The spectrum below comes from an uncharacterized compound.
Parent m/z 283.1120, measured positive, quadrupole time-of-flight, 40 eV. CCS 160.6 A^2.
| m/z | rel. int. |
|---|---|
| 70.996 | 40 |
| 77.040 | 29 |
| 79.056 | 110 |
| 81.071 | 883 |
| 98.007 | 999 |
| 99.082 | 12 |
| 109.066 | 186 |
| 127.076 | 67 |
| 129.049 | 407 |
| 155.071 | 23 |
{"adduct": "[M+H]+", "formula": "C13H18N2O3S", "smiles": "CN(Cc1cscn1)C(=O)C1CCCC(C(=O)O)C1", "name": "3-{methyl[(1,3-thiazol-4-yl)methyl]carbamoyl}cyclohexane-1-carboxylic acid"}
